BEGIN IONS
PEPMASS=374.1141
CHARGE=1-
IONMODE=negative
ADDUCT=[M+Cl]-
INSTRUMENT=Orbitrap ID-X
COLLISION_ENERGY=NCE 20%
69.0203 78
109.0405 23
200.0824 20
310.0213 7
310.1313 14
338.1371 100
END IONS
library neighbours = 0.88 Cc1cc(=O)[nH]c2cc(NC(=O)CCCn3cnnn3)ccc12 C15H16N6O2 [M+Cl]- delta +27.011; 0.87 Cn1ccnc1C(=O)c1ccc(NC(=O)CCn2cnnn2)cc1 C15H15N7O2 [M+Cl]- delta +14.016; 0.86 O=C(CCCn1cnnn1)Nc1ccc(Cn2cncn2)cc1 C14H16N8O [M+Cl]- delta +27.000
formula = C16H17N7O2
neutral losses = ClH (hydrogen chloride) to 338.1371
smiles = Cn1ccnc1C(=O)c1cccc(NC(=O)CCCn2cnnn2)c1
